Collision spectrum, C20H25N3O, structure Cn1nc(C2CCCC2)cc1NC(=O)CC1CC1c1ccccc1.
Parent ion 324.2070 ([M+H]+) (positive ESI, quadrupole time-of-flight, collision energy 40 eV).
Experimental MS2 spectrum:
91.0546; 59 C7H7+,
98.0716; 502 C4H8N3+,
117.0701; 28 C9H9+,
124.0508; 636 C5H6N3O+,
131.0861; 102 C10H11+,
166.1344; 894 C9H16N3+,
192.1135; 1000 C10H14N3O+,
324.2075; 24 C20H26N3O+
CCS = 184.7
